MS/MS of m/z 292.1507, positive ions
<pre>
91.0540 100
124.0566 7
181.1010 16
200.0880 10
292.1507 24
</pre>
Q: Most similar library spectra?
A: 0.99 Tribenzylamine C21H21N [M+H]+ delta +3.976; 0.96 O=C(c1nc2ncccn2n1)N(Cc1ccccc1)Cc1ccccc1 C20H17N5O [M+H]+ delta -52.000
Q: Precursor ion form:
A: [M+H]+
Q: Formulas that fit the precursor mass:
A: C17H19F2NO (-0.2 ppm), C7H17F4N7O (+1.2 ppm), C12H17N7O2 (-3.3 ppm), C14H26ClNOS (+3.6 ppm); 11 CHNOPSFCl formulas within 5 ppm
Q: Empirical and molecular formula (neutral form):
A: C17H19F2NO
Q: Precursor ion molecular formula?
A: C17H20F2NO+
Q: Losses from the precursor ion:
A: C7H8 (toluene) to 200.0880
Q: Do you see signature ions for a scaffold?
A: 91.0540 = benzyl/tropylium
Q: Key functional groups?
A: alcohol; tertiary amine; benzene ring
Q: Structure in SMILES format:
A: OCC(F)(F)CN(Cc1ccccc1)Cc1ccccc1
Q: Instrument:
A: Orbitrap ID-X
Q: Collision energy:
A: NCE 20%
